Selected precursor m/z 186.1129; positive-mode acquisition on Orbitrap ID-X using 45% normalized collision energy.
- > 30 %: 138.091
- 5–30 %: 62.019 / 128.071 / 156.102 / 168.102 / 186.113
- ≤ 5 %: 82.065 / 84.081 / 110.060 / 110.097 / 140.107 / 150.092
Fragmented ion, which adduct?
[M+H]+
Major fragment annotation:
156.102 C8H14NO2+; 138.091 C8H12NO+; 128.071 C6H10NO2+
Loss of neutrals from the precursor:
CH2O (formaldehyde) to 156.102
Informative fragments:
84.081 = tetrahydropyridinium (piperidine type)
Which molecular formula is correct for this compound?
C9H15NO3
Propose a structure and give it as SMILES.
O=C1C2CCN(CC2)C1(CO)CO
Any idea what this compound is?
prima-1
